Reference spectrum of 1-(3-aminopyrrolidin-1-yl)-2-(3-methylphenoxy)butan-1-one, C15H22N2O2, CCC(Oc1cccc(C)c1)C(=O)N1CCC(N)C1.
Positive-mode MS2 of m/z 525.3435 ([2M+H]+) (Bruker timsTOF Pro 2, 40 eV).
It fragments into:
HIGH, above 30% of base peak: 263.1769 [C15H23N2O2+]
MID, 5-30%: 113.0720 [C5H9N2O+] 149.0979 [C10H13O+] 155.1179 [C8H15N2O+]
LOW, below 5%: 127.1239 [C7H15N2+] 156.1266 [C8H16N2O+]
